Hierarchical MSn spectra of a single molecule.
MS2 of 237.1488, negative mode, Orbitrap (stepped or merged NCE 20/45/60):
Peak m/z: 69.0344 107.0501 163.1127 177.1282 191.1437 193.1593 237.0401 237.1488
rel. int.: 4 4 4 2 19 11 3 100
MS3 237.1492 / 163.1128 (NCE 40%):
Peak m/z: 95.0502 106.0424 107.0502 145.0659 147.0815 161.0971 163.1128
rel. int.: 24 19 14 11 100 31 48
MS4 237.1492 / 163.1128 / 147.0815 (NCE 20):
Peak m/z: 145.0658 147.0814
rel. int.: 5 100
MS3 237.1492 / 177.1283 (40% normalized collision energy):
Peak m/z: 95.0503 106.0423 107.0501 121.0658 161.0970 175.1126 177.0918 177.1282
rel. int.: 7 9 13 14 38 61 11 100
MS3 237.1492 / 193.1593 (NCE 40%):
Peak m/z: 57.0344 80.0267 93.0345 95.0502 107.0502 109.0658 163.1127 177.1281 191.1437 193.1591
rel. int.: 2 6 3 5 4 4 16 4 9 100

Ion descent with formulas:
C14H21O3-, minus C3H6O2 gives C11H15O-, minus CH4 gives C10H11O-
C14H21O3-, minus C2H4O2 gives C12H17O-
C14H21O3-, minus CO2 gives C13H21O-
adduct	[M-H]-
formula	C14H22O3
smiles	CC1(C)CCCC2(C)C=C(C(=O)O)C(O)CC12
